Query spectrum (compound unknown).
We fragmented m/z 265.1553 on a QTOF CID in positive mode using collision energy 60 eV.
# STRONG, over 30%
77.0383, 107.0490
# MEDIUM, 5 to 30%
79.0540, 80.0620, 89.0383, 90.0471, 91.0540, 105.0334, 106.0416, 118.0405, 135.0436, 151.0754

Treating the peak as [M+H]+ leaves a neutral of 265.1553 - 1.0073 = 264.1480 Da.
Candidates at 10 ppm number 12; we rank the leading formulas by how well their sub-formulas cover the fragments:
C14H20N2O3 +2.4 ppm, 93%
C12H17FN6 -7.0 ppm, 30%
C7H17FN8O2 +8.2 ppm, 29%
C8H21N6O2P +6.3 ppm, 26%
m/z 135.0436 cannot arise from C12H17FN6, but from C14H20N2O3 it is readily C8H7O2+.
The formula C14H20N2O3 best accounts for the observed fragments, at +2.4 ppm and RDBE 6.
Given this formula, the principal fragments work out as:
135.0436 C8H7O2+, loss of C6H14N2O
107.0490 C7H7O+, loss of C7H14N2O2; hydroxybenzyl
106.0416 C7H6O+, loss of C7H15N2O2
105.0334 C7H5O+, loss of C7H16N2O2
91.0540 C7H7+, loss of C7H14N2O3; benzyl/tropylium
79.0540 C6H7+, loss of C8H14N2O3
77.0383 C6H5+, loss of C8H16N2O3; phenyl
Bond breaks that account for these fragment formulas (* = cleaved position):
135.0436 *c1ccc(OC)c(OC)c1
Final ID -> COc1ccc(CNC(=O)NCC2CC2)cc1OC | C14H20N2O3
